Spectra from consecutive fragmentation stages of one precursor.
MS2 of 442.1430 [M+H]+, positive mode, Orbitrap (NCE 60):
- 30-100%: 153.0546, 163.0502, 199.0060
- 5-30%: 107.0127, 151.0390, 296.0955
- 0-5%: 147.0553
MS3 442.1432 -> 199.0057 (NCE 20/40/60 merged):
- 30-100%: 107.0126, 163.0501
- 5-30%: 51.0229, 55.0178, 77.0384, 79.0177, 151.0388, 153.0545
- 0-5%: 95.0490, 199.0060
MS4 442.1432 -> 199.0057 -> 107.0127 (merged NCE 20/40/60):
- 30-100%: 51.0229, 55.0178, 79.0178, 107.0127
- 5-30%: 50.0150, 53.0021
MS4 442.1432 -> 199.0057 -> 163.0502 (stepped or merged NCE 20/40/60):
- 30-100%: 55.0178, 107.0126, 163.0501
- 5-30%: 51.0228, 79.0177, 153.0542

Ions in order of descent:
C22H24N3O5S+ -(C14H17N3O)-> C8H7O4S+ -(C2H4O2S)-> C6H3O2+
{"formula": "C22H23N3O5S", "smiles": "O=c1c2ccccc2ncn1CC1CCN(S(=O)(=O)c2ccc3c(c2)OCCO3)CC1"}
